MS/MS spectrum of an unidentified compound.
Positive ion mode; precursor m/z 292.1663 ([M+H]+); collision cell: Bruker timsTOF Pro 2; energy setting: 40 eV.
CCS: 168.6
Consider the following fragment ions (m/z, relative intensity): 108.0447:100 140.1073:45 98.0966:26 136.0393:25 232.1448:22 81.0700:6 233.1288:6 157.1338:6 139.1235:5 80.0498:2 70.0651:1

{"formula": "C15H21N3O3", "groups": "amide, phenol, pyridine, piperidine", "smiles": "c1nc(CC(=O)N2CCCCC2CNC(C)=O)ccc1O"}
